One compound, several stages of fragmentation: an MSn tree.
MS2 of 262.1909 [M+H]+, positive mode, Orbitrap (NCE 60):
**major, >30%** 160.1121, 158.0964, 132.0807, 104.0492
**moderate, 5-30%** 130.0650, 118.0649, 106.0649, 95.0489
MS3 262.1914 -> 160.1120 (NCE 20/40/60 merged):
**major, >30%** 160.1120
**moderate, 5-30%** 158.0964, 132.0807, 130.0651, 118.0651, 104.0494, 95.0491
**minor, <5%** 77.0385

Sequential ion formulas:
C15H24N3O+ -(C4H10N2O)-> C11H14N+
Question: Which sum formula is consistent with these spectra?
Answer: C15H23N3O
Question: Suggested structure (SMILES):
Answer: CCNC(=O)N(C)C1CCCN(c2ccccc2)C1
